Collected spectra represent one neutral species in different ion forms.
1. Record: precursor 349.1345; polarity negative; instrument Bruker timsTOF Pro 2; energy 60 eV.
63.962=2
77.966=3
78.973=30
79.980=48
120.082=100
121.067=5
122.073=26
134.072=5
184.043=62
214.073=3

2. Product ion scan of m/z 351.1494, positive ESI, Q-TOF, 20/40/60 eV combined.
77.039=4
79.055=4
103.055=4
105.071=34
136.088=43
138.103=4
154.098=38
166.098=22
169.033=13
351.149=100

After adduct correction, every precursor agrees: 350.1418 from 349.1345 as [M-H]-; 350.1421 from 351.1494 as [M+H]+.
Question: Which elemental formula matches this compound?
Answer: C16H22N4O3S
Question: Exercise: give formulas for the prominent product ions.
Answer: from the [M-H]- precursor, 184.043 C8H10NO2S-, 134.072 C7H8N3-, 122.073 C6H8N3-, 79.980 H2NO2S-, 78.973 HNO2S-
Question: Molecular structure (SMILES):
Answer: Cc1nnc(C2OCCC2CNS(=O)(=O)c2ccc(C)c(C)c2)[nH]1
